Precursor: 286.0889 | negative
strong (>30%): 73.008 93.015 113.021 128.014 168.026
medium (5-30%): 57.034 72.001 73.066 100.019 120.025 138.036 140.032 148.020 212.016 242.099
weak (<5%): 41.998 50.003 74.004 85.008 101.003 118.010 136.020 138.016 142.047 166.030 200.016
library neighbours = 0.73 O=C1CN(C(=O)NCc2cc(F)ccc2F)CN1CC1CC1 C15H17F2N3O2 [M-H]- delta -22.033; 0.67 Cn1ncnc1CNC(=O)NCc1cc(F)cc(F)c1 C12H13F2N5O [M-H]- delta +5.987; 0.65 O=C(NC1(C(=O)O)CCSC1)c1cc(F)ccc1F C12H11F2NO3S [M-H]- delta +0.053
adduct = [M-H]-
formula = C13H15F2NO4
smiles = CC(C)(C)OC(=O)NC(C(=O)O)c1ccc(F)cc1F
instrument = Orbitrap ID-X, MSn scans merged into one pseudo-MS2
collision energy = NCE 15/20/40/60 merged
